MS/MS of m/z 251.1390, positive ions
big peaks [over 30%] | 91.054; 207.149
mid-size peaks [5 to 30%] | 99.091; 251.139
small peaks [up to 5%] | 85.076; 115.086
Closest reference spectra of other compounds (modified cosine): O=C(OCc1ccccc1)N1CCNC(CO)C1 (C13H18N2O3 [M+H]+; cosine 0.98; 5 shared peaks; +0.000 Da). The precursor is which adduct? [M+H]+. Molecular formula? C13H18N2O3. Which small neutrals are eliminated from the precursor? CO2 (carbon dioxide) to 207.149. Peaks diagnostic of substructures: 91.054 = benzyl/tropylium. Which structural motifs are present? alcohol; secondary amine; carbamate; benzene ring; piperazine. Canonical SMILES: O=C(OCc1ccccc1)N1CCNCC1CO. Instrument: Orbitrap ID-X. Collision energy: 20% (normalized).
